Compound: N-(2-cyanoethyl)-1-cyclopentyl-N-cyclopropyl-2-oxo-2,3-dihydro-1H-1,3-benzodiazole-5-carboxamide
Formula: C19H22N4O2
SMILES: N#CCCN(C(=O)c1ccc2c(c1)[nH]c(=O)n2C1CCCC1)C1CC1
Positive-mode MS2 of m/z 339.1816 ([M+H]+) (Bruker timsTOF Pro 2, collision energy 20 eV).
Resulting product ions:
{161.0353, 18} "C8H5N2O2+"; {229.0978, 100} "C13H13N2O2+"; {271.1189, 10} "C14H15N4O2+"; {339.1820, 30} "C19H23N4O2+"
